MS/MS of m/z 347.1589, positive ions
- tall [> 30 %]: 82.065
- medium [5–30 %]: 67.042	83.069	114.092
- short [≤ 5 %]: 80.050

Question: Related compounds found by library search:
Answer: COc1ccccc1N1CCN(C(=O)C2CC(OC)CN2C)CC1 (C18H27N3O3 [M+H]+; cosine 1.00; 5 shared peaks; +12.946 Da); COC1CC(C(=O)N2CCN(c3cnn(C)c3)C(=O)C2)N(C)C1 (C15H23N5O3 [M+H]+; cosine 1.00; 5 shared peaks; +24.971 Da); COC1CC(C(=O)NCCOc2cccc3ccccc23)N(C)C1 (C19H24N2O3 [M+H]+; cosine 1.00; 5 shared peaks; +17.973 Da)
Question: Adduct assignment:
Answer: [M+H]+
Question: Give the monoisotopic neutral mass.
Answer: 346.1504
Question: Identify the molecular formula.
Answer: C16H21F3N2O3
Question: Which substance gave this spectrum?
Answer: (2S,4S)-4-methoxy-1-methyl-N-{2-[3-(trifluoromethyl)phenoxy]ethyl}pyrrolidine-2-carboxamide
Question: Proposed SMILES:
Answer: c1(C(F)(F)F)cccc(OCCNC(=O)C2CC(OC)CN2C)c1
Question: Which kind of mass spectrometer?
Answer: Bruker timsTOF Pro 2
Question: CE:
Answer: 60 eV
Question: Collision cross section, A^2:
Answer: 176.8
